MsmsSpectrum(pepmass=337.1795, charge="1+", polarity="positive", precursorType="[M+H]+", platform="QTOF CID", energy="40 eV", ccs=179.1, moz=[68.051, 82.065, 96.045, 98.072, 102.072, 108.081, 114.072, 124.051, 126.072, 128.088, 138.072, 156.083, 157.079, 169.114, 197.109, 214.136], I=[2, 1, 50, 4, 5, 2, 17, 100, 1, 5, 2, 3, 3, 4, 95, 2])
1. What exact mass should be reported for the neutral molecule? 336.1710
2. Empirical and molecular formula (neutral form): C15H21FN6O2
3. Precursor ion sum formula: C15H22FN6O2+
4. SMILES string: C1C(F)CC(CNC(=O)Nc2ccnn2C)N1Cc1cc(C)no1
